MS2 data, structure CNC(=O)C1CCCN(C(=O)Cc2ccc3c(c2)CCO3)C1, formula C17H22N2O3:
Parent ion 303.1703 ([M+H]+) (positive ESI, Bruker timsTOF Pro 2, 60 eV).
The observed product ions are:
dominant: [133.0658 [C9H9O+]]
intermediate: [105.0706 [C8H9+] 84.0815 [C5H10N+] 79.0548 [C6H7+] 77.0394 [C6H5+] 103.0546 [C8H7+] 114.0920 [C6H12NO+] 112.0761 [C6H10NO+]]
minor: [91.0541 [C7H7+]]
CCS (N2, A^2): 169.9
